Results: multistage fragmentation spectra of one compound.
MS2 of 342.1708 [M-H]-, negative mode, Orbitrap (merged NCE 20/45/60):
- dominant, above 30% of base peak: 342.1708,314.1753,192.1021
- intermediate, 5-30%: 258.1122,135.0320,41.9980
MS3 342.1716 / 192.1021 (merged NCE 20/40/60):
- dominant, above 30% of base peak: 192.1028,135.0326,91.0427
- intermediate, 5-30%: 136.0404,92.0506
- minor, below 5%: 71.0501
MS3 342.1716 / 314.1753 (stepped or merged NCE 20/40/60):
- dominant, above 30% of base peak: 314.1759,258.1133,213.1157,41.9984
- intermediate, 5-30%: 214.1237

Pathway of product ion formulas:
C20H24NO4-, minus C9H10O2 gives C11H14NO2-
C20H24NO4-, minus CO gives C19H24NO3-
Q: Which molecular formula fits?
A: C20H25NO4
Q: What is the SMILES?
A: CCCCOC(=O)c1ccc(N2C(=O)C3CCC(C)CC3C2=O)cc1
Q: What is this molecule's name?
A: butyl 4-(5-methyl-1,3-dioxooctahydro-2H-isoindol-2-yl)benzoate
